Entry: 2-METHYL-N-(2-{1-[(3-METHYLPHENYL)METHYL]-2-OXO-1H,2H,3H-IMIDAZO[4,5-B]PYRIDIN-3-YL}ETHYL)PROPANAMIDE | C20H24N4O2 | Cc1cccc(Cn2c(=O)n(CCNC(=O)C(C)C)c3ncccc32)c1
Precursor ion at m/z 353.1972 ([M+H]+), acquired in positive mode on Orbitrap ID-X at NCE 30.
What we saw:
43.0541:2 105.0696:43 114.0910:87 240.1128:18 266.1283:100 283.1552:91 353.1968:30
